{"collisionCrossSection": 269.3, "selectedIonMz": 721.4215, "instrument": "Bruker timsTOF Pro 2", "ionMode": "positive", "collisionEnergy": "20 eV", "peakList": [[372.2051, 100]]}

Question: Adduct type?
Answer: [2M+Na]+
Question: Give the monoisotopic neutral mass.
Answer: 349.2154
Question: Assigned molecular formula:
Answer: C22H27N3O
Question: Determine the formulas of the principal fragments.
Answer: 372.2051 C22H27N3NaO+
Question: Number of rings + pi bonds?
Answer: 11
